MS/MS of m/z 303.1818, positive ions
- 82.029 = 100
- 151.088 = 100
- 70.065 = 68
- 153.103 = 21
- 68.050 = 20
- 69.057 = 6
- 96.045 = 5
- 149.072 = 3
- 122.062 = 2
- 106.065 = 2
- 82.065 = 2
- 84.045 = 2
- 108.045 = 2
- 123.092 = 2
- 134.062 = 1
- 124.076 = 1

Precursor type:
[M+H]+
What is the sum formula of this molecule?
C16H22N4O2
Structure, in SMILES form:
CN(C)Cc1cc(OC2CCN(Cc3cocn3)C2)ccn1
Title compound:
dimethyl({[4-({1-[(1,3-oxazol-4-yl)methyl]pyrrolidin-3-yl}oxy)pyridin-2-yl]methyl})amine
Which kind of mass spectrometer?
Bruker timsTOF Pro 2
Collision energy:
40 eV
CCS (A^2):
170.9
